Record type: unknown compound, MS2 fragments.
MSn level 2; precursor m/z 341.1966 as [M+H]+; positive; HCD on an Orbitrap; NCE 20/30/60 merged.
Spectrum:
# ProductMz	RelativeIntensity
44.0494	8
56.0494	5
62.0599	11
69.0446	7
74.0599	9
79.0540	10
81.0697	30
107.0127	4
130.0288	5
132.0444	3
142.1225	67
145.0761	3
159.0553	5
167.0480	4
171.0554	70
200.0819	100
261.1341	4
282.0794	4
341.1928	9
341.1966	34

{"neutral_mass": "340.1899", "formula": "C19H24N4O2", "groups": "urea; benzene ring; morpholine; pyrazole", "smiles": "Cn1cc(NC(=O)N2CCOC3(CCCC3)C2)c(-c2ccccc2)n1", "name": "N-(1-methyl-3-phenyl-1H-pyrazol-4-yl)-6-oxa-9-azaspiro[4.5]decane-9-carboxamide"}
